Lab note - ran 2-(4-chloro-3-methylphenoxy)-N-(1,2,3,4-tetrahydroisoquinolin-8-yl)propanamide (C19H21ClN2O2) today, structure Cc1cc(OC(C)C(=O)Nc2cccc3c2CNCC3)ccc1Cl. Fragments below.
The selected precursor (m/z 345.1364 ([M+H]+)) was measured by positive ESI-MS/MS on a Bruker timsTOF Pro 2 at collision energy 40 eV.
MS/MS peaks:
203.119 [22%]
185.108 [7%]
175.123 [7%]
175.098 [9%]
174.092 [9%]
169.042 [15%]
159.103 [6%]
158.097 [7%]
147.095 [13%]
146.097 [12%]
132.081 [100%]
131.073 [10%]
